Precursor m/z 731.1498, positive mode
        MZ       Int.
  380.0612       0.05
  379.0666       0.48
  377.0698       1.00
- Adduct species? [2M+Na]+
- What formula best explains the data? C16H19ClN2O3S
- Peak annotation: 377.0698 C16H19ClN2NaO3S+
- Instrument: Bruker timsTOF Pro 2
- CE: 20/40/60 eV combined
- CCS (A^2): 265.1
